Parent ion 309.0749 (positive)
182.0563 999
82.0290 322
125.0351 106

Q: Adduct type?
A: [M+H]+
Q: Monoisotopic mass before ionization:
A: 308.0676
Q: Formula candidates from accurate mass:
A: C13H13ClN4O3 (0.0 ppm), C6H12F4N6O2S (-0.8 ppm), C12H10F2N6S (+6.7 ppm), C11H20ClF3S2 (+9.5 ppm); 75 CHNOPSFCl formulas within 10 ppm
Q: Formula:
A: C13H13ClN4O3
Q: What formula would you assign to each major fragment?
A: 182.0563 C7H8N3O3+, 125.0351 C5H5N2O2+
Q: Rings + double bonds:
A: 9
Q: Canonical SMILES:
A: Cn1c(N)c(C(=O)Nc2cccc(Cl)c2)c(=O)n(C)c1=O
Q: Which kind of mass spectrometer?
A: Bruker timsTOF Pro 2
Q: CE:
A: 40 eV
Q: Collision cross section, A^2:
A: 230.7
